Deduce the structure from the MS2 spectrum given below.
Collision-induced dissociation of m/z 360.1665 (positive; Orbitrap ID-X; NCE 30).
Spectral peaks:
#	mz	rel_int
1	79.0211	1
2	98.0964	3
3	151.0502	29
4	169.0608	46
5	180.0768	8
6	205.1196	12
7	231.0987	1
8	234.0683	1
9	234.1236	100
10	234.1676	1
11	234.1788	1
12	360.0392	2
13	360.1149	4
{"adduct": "[M+H]+", "neutral_mass": "359.1594", "precursor_ion": "C17H22N5O4+", "formula": "C17H21N5O4", "rdbe": "10", "groups": "amide, methoxy, piperidine, pyrazole", "smiles": "C1CCC(Oc2cncc(OC)n2)CN1C(=O)c1cc2n(n1)CCCO2"}
